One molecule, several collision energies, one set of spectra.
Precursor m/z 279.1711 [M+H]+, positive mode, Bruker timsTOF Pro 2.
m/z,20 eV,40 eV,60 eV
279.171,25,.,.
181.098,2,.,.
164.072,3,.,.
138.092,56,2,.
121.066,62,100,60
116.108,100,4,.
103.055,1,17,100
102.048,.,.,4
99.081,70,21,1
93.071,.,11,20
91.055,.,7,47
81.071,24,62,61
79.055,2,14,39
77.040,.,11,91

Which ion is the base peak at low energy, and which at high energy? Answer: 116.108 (C6H14NO+) and 103.055 (C8H7+), respectively.
fragments	138.092 C8H12NO+, 121.066 C8H9O+, 116.108 C6H14NO+, 103.055 C8H7+, 99.081 C6H11O+, 93.071 C7H9+, 91.055 C7H7+, 81.071 C6H9+
formula	C15H22N2O3
smiles	O=C(NCCc1ccccc1O)NC1CCCOCC1
